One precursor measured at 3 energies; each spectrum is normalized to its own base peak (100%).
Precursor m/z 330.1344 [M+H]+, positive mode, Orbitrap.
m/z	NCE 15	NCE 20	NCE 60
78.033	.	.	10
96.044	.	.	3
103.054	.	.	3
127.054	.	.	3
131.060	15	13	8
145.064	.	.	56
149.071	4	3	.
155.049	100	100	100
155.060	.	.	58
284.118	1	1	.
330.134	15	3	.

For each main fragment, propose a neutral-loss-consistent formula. 155.049 C11H7O+. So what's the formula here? C19H15N5O. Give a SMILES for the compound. O=C(NCc1cn(-c2cccnc2)nn1)c1cccc2ccccc12.
